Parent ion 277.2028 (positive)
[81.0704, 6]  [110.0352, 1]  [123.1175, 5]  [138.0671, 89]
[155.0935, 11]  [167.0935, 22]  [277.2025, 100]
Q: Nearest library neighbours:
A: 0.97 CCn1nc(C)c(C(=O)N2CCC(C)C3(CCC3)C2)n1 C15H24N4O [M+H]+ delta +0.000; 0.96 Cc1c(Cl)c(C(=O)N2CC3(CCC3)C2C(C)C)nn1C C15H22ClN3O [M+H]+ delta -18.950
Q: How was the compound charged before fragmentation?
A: [M+H]+
Q: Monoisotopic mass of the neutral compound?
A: 276.1950
Q: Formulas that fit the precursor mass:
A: C15H24N4O (+1.9 ppm), C12H25FN4O2 (-2.3 ppm), C13H29N2O2P (-4.1 ppm); 7 CHNOPSFCl formulas within 10 ppm
Q: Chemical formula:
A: C15H24N4O
Q: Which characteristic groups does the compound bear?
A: amide, pyrrolidine
Q: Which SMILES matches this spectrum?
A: CCn1nc(C)c(C(=O)N2CCCC2C2CCCC2)n1
Q: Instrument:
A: Bruker timsTOF Pro 2
Q: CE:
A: 20 eV
Q: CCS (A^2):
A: 167.3
